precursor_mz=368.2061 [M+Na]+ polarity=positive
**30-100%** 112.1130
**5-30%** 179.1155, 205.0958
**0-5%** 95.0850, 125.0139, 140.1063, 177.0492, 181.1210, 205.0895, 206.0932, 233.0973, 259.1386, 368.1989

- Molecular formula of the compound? C18H27N5O2
- What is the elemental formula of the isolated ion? C18H27N5NaO2+
- Structure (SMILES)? CC(C)(C)n1cc(C#N)cc1NC(=O)NCCC(=O)N1CCCCC1
- Instrument: Bruker timsTOF Pro 2
- Energy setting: 40 eV
- CCS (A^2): 200.3
